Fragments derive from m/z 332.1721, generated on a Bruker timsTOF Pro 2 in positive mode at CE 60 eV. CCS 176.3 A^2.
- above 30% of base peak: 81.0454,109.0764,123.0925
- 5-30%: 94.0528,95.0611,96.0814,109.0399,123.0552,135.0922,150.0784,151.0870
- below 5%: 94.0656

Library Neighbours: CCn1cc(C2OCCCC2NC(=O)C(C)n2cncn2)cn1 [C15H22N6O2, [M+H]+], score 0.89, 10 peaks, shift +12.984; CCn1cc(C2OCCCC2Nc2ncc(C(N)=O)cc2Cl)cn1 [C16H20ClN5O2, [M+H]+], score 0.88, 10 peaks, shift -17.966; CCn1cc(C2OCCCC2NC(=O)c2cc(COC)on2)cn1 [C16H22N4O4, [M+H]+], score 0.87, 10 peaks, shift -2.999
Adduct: [M+H]+
Neutral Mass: 331.1644
Formula: C16H21N5O3
Groups: amide; pyrazole; pyrimidine
Smiles: CCn1cc(C2OCCCC2NC(=O)c2cc(C)nc(O)n2)cn1
